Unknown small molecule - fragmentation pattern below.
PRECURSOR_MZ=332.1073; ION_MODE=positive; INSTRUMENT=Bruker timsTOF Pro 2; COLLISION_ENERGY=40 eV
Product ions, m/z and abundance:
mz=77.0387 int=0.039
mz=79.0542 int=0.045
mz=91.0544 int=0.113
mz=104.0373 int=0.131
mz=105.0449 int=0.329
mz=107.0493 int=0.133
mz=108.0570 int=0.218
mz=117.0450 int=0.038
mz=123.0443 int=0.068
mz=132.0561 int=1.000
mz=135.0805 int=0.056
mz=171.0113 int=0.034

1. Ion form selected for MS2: [M+H]+
2. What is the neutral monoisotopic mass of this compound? 331.0991
3. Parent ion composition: C16H18N3O3S+
4. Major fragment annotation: 132.0561 C7H6N3+; 107.0493 C7H7O+; 105.0449 C6H5N2+; 104.0373 C6H4N2+; 91.0544 C7H7+
5. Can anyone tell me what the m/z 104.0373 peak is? C6H4N2+
6. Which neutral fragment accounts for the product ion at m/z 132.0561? C9H12O3S
7. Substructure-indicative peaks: 77.0387 = phenyl
8. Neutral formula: C16H17N3O3S
9. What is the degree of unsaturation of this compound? 10
10. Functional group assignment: nitrile; sulfonamide; benzene ring; pyridine
11. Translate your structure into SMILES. CCOc1ccc(S(=O)(=O)NCc2cncc(C#N)c2)cc1C
